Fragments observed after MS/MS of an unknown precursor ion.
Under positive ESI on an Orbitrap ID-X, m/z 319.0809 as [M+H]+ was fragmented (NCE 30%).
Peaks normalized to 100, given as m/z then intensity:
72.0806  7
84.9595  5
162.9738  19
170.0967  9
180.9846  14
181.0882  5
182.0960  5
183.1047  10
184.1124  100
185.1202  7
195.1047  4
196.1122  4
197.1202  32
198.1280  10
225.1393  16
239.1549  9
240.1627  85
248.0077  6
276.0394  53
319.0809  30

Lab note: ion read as [M+H]+, so M = 319.0809 - 1.0073 = 318.0736 Da.
The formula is C16H19BrN2 (+1.5 ppm, RDBE 8).
The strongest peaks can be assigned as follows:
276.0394 C14H15BrN+, loss of C2H5N
240.1627 C16H20N2+, loss of a bromine radical (Br)
239.1549 C16H19N2+, loss of hydrogen bromide (BrH)
225.1393 C15H17N2+, loss of CH3Br
198.1280 C14H16N+, loss of C2H4BrN
197.1202 C14H15N+, loss of C2H5BrN
184.1124 C13H14N+, loss of C3H6BrN
183.1047 C13H13N+, loss of C3H7BrN
170.0967 C12H12N+, loss of C4H8BrN
What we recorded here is Antidepressant agent 1, with formula C16H19BrN2 and SMILES c12ccc(Br)cc1c1c3n2CCN(CC)C3CCC1.
